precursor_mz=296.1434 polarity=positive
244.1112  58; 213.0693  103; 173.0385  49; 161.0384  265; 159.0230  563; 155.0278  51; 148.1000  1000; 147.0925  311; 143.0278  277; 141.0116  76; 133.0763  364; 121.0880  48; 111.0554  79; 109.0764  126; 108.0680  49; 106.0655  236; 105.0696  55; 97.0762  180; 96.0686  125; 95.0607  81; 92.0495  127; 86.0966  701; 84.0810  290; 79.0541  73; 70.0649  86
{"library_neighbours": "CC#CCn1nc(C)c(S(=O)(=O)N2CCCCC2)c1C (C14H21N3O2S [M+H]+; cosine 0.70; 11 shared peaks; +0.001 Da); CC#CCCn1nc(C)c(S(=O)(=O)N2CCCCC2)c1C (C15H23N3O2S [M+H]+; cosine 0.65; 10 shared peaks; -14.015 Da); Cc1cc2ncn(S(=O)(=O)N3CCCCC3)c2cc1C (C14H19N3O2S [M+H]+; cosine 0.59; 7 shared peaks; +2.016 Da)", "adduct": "[M+H]+", "formula": "C14H21N3O2S", "fragments": "148.1000 C9H12N2+; 147.0925 C9H11N2+; 133.0763 C8H9N2+; 86.0966 C5H12N+; 84.0810 C5H10N+", "groups": "sulfonamide; pyrazole; alkyne", "smiles": "c1(S(=O)(=O)N(CC)C2CC2)c(C)nn(CC#CC)c1C", "instrument": "Bruker timsTOF Pro 2", "collision_energy": "40 eV", "ccs": "167.7"}
